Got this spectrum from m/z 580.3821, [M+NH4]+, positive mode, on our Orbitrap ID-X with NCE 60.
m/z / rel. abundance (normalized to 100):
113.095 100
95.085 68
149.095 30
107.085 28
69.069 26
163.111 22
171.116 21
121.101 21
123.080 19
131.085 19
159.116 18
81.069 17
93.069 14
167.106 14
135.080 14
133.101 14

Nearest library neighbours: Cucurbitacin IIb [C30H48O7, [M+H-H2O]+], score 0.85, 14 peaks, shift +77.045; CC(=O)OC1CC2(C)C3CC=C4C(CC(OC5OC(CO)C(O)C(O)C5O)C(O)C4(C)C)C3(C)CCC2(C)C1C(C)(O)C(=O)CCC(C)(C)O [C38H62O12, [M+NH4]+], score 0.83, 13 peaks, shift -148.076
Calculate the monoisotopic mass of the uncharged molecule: 562.3506
Candidate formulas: C21H52ClN8O5P (-0.7 ppm), C29H50N6OS2 (-0.8 ppm), C21H43F5N10O2 (-1.4 ppm), C28H54N2O5S2 (+1.5 ppm), C32H50O8 (-4.1 ppm); 99 CHNOPSFCl formulas within 5 ppm
Formula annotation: C32H50O8
Assign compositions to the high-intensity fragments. 149.095 C10H13O+, 113.095 C7H13O+, 95.085 C7H11+
What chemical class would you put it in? Lipids and lipid-like molecules > Steroids and steroid derivatives > Cucurbitacins
NP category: Terpenoids; Triterpenoids; Cucurbitane triterpenoids
Q: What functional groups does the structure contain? ester, ketone, alcohol, steroid-type tetracycle
What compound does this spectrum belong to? Cucurbitacin IIa
What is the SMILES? CC(=O)OC(C)(C)CCC(=O)C(C)(O)C1C(O)CC2(C)C3CC=C4C(CC(O)C(O)C4(C)C)C3(C)C(=O)CC12C
Source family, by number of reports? Cucurbitaceae
